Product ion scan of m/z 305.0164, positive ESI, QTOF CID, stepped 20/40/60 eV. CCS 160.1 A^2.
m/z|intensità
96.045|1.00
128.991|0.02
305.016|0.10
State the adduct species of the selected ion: [M+H]+
Give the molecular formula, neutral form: C11H10ClFN2O3S
What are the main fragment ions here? 96.045 C5H6NO+
Candidate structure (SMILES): Cc1cnc(CNS(=O)(=O)c2c(F)cccc2Cl)o1
